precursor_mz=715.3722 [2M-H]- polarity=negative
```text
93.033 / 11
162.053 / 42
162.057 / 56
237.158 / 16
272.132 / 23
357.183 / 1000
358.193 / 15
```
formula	C20H26N2O4
rdbe	9
smiles	O=C(c1ccccc1O)N1CCN(C(=O)C2CC2)C2(CCOCC2)CC1
instrument	Bruker timsTOF Pro 2
collision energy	stepped 20/40/60 eV
ccs	260.0
